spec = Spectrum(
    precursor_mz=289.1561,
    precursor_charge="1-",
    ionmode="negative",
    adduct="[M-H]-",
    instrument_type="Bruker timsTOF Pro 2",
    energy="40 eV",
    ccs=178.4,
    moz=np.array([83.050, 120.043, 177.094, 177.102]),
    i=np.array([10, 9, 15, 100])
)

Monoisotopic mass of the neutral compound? 290.1630
Write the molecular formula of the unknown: C16H22N2O3
Precursor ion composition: C16H21N2O3-
Which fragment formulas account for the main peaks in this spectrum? 177.102 C10H13N2O-; 120.043 C7H6NO-; 83.050 C5H7O-
Write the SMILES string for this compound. O=C(N1CCN(c2cccc(O)c2)CC1)C1(O)CCCC1
